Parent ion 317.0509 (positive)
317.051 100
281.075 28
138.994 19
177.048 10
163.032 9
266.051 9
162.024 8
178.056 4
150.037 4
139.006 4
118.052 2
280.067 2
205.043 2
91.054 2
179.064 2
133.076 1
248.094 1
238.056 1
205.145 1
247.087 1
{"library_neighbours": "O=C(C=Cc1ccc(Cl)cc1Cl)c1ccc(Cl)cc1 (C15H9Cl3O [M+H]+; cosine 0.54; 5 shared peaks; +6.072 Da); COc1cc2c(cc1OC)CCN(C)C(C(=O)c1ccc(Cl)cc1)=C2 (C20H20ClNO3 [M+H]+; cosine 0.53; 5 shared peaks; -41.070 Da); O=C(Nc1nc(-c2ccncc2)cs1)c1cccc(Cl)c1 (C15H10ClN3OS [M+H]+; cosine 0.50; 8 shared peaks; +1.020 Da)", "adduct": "[M+H]+", "formula": "C16H13ClN2OS", "fragments": "281.075 C16H13N2OS+; 266.051 C15H10N2OS+; 178.056 C9H10N2S+; 177.048 C9H9N2S+; 163.032 C8H7N2S+; 162.024 C8H6N2S+; 138.994 C7H4ClO+", "neutral_losses": "ClH (hydrogen chloride) to 281.075", "rdbe": "11", "smiles": "Cc1cc(C)c2c(N)c(C(=O)c3cccc(Cl)c3)sc2n1", "instrument": "Orbitrap ID-X", "collision_energy": "NCE 20/45/60 merged"}
